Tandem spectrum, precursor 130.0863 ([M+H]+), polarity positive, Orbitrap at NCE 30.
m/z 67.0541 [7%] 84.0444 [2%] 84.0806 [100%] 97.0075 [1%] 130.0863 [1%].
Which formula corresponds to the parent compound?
C6H11NO2
What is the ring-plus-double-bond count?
2
Structural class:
Amino acids, peptides, and analogues
NP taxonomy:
Amino acids and Peptides; Small peptides
Common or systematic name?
cycloleucine
Enter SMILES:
NC1(C(=O)O)CCCC1
Which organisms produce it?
Streptomyces hydrogenans
